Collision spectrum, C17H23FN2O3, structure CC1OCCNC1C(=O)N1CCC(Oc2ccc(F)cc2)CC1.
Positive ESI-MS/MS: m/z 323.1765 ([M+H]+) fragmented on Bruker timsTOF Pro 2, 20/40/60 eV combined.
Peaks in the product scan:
72.0816 -> I=0.02 = C4H10N+; 82.0661 -> I=0.09 = C5H8N+; 84.0819 -> I=0.07 = C5H10N+; 100.0764 -> I=1.00 = C5H10NO+; 196.1137 -> I=0.54 = C11H15FNO+; 323.1774 -> I=0.53 = C17H24FN2O3+
Collision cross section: 173.3
